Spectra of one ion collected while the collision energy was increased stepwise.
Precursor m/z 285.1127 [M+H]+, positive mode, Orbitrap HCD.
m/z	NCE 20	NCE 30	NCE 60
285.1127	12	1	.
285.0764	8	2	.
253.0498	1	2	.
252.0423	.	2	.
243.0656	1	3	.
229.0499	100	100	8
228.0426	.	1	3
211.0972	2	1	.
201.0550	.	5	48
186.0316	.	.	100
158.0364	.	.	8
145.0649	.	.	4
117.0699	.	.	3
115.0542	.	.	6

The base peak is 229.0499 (C13H9O4+) when the collision energy is low and 186.0316 (C11H6O3+) when it is high.
FORMULA: C17H16O4
CLASS: Phenylpropanoids and polyketides > Coumarins and derivatives > Furanocoumarins
SMILES: COc1c2ccoc2c(CC=C(C)C)c2oc(=O)ccc12
NAME: Swietenocoumarin B
REPORTED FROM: Dorstenia gigas, Chloroxylon faho
